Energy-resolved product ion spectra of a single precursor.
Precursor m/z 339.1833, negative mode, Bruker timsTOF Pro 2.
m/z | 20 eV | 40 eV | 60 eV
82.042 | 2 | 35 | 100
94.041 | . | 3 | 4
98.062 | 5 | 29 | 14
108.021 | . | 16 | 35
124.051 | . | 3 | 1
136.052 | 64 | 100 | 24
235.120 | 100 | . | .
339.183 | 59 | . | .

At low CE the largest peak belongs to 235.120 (C11H15N4O2-); by high CE, 82.042 (C3H4N3-) is largest.
Adduct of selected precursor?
[M-H]-
Can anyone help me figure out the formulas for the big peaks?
235.120 C11H15N4O2-, 136.052 C6H6N3O-, 108.021 C4H2N3O-, 98.062 C5H8NO-, 82.042 C3H4N3-
Formula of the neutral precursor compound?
C19H24N4O2
Annotated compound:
3-[(2-methylcyclopropyl)formamido]-N-[1-(2-phenylethyl)-1H-pyrazol-5-yl]propanamide
In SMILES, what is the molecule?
CC1CC1C(=O)NCCC(=O)Nc1ccnn1CCc1ccccc1
